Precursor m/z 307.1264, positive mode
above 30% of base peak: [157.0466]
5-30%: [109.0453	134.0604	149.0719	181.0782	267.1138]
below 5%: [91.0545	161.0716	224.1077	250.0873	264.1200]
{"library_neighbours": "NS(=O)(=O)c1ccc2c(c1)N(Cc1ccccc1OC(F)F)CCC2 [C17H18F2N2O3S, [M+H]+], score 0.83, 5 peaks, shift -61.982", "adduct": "[M+H]+", "neutral_mass": "306.1180", "candidate_formulas": "C16H16F2N2O2 (+3.7 ppm), C8H21ClF2N6S (-4.5 ppm), C15H18N2O5 (-8.0 ppm); 40 CHNOPSFCl formulas within 10 ppm", "formula": "C16H16F2N2O2", "fragments": "267.1138 C16H15N2O2+; 157.0466 C8H7F2O+; 134.0604 C8H8NO+; 109.0453 C7H6F+", "diagnostic_ions": "91.0545 = benzyl/tropylium", "smiles": "c1c(NCc2ccccc2OC(F)F)ccc(C)c1C(N)=O", "instrument": "Bruker timsTOF Pro 2", "collision_energy": "20 eV", "ccs": "170.4"}
